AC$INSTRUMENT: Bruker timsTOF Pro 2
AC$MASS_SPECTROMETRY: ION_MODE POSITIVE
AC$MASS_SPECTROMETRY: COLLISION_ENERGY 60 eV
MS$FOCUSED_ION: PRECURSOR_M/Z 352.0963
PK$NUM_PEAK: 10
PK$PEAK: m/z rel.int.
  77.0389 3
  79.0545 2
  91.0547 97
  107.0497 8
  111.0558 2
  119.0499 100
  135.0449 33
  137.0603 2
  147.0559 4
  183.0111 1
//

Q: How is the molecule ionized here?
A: [M+H]+
Q: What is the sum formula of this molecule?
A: C15H17N3O5S
Q: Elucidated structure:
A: Cc1nnc(C2CN(S(=O)(=O)c3ccc4c(c3)CCO4)CCO2)o1
